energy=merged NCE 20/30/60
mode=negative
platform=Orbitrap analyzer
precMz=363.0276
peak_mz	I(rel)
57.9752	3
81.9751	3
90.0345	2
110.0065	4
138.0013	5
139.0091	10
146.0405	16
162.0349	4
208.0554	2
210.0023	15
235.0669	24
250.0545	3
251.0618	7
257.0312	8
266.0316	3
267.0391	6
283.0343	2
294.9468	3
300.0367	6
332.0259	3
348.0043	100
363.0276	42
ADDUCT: [M-H]-
NEUTRAL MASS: 364.0352
PRECURSOR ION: C16H12FN2O3S2-
FRAGMENTS: 348.0043 C15H9FN2O3S2-, 146.0405 C9H5FN-, 139.0091 C6H5NOS-
NEUTRAL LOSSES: CH3 (a methyl radical) to 348.0043
FORMULA: C16H13FN2O3S2
RDBE: 11
GROUPS: aniline nitrogen; sulfonamide; benzene ring; pyridine; aryl fluoride
SMILES: C[S+]([O-])c1cccc(NS(=O)(=O)c2ccc(F)c3ncccc23)c1
